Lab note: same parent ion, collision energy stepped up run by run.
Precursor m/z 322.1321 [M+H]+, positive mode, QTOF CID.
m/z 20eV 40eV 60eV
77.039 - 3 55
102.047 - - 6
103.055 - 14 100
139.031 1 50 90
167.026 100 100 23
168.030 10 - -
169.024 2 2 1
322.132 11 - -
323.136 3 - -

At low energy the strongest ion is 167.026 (C9H8ClO+), but at high energy 103.055 (C8H7+) outgrows it.
Fragments: 167.026 C9H8ClO+, 139.031 C8H8Cl+, 103.055 C8H7+, 77.039 C6H5+
Formula: C16H20ClN3O2
Smiles: Cc1cc(C(=O)N2CCC3C(C2)NC(=O)N3C)c(C)cc1Cl
